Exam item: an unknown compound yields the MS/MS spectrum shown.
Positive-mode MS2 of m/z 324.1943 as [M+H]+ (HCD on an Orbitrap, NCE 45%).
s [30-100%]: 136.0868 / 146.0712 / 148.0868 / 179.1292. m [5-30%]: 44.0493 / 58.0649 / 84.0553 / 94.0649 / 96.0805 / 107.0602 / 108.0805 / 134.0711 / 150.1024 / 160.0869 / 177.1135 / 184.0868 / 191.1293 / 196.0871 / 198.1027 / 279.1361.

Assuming [M+H]+, subtracting the adduct gives 324.1943 - 1.0073 = 323.1870 Da for the neutral.
Only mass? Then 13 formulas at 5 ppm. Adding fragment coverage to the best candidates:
C14H22FN7O +0.1 ppm, 92%
C16H26ClN5 -2.0 ppm, 92%
C17H21N7 +3.7 ppm, 100%
The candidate C17H21N7 wins on explained fragment intensity; error +3.7 ppm, RDBE 11.
Key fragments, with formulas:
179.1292 C9H15N4+, loss of C8H7N3
148.0868 C8H10N3+, loss of C9H12N4
146.0712 C8H8N3+, loss of C9H14N4
136.0868 C7H10N3+, loss of C10H12N4
134.0711 C7H8N3+, loss of C10H14N4
108.0805 C7H10N+, loss of C10H12N6
96.0805 C6H10N+, loss of C11H12N6
58.0649 C3H8N+, loss of C14H14N6
44.0493 C2H6N+, loss of C15H16N6
Annotated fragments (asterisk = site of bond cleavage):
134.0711 *N(*)c1ccc(C#N)c(C)n1
58.0649 *CN(C)C*
Annotation: Cc1nc(C2CN(C)CC23CN(c2ccc(C#N)c(C)n2)C3)n[nH]1, C17H21N7
Isomers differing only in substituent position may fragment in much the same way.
